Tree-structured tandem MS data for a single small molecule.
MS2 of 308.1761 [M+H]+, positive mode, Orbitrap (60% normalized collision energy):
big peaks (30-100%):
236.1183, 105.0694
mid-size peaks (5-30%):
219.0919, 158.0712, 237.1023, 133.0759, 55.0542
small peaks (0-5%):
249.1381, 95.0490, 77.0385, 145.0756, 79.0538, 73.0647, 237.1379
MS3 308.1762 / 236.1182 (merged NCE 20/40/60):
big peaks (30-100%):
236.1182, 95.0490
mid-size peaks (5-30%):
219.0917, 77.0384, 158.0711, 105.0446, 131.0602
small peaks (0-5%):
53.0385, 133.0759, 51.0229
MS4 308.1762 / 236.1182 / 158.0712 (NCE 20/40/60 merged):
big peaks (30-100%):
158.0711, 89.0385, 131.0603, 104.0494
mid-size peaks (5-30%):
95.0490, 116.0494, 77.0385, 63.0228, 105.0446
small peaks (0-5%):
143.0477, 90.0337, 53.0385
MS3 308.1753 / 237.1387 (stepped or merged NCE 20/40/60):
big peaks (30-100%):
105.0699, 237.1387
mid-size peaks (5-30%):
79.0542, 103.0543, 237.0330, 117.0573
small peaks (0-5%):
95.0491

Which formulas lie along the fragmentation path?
C19H22N3O+, minus C4H8O gives C15H14N3+, minus C6H6 gives C9H8N3+
1. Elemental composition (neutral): C19H21N3O
2. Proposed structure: Cc1ccc2nc(NC(C)(C)CO)nc(-c3ccccc3)c2c1
